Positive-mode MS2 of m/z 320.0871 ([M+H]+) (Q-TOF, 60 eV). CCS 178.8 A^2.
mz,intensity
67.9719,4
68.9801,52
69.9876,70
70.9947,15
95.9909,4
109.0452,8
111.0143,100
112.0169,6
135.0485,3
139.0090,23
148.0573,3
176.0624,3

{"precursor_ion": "C15H15FN3O2S+", "formula": "C15H14FN3O2S", "rdbe": "10", "smiles": "COCc1nc(C)c(-c2nc(-c3ccc(F)c(C)c3)no2)s1"}
